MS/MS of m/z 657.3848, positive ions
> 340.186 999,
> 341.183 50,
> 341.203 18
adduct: [2M+Na]+
formula: C15H23N7O
instrument: Bruker timsTOF Pro 2
collision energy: 40 eV
